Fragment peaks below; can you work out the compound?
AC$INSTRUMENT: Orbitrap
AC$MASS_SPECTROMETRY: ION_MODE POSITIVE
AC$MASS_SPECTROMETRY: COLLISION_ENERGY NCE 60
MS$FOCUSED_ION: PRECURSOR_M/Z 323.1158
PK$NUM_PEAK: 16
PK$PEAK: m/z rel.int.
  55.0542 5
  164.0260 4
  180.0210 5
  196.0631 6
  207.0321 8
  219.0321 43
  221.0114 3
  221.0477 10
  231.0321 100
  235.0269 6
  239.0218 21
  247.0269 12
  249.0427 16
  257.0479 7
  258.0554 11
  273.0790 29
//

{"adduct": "[M+H]+", "neutral_mass": "322.1084", "precursor_ion": "C16H20ClN2O3+", "fragments": "273.0790 C15H14ClN2O+, 249.0427 C12H10ClN2O2+, 239.0218 C10H8ClN2O3+, 231.0321 C12H8ClN2O+, 219.0321 C11H8ClN2O+", "formula": "C16H19ClN2O3", "rdbe": "8", "groups": "ester; methoxy; aniline nitrogen; benzene ring; pyridine; aryl chloride", "smiles": "COC(=O)c1c(NCCC(C)C)c2cccc(Cl)c2[nH]c1=O", "name": "METHYL 8-CHLORO-4-[(3-METHYLBUTYL)AMINO]-2-OXO-1,2-DIHYDROQUINOLINE-3-CARBOXYLATE"}
